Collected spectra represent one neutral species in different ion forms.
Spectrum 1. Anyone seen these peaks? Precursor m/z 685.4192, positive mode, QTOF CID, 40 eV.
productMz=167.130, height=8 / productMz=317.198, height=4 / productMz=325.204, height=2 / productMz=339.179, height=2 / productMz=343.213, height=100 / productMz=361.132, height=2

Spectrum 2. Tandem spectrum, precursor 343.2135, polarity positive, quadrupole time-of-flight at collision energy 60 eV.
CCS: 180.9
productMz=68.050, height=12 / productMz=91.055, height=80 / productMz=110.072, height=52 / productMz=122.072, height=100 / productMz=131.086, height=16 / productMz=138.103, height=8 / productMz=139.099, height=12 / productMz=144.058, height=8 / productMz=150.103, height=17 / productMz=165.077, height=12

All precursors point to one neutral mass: 342.2060 from 685.4192 as [2M+H]+, 342.2062 from 343.2135 as [M+H]+.
1. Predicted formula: C19H26N4O2
2. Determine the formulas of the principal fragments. from the [2M+H]+ precursor, 343.213 C19H27N4O2+, 317.198 C17H25N4O2+, 167.130 C8H15N4+
3. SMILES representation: Cn1c(CNC(=O)C(C)(O)CCc2ccccc2)nnc1C1CCC1
